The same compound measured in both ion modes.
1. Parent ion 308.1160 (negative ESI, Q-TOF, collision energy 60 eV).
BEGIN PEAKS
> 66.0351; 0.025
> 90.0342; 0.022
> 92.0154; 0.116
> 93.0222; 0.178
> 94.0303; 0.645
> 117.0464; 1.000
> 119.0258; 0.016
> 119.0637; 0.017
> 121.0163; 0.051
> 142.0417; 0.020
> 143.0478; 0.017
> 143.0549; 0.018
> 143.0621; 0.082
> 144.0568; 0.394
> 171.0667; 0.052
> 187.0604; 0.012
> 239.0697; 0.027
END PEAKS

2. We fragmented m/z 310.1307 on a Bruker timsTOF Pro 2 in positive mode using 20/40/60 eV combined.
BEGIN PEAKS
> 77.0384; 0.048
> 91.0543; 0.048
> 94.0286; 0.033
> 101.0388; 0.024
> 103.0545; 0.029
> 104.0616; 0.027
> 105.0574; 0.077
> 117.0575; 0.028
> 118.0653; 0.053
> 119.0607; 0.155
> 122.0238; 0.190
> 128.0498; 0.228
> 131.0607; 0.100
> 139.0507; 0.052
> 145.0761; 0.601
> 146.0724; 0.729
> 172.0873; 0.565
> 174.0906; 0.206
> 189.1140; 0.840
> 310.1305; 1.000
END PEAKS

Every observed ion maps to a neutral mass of 309.1233 from 308.1160 as [M-H]-; 309.1234 from 310.1307 as [M+H]+.
FORMULA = C16H15N5O2
FRAGMENTS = from the [M-H]- precursor, 144.0568 C8H6N3-; 143.0621 C9H7N2-; 117.0464 C7H5N2-; 94.0303 C5H4NO-; 92.0154 C5H2NO-
SMILES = c1ncn(-c2ccc(C(C)NC(=O)c3cccnc3O)cc2)n1
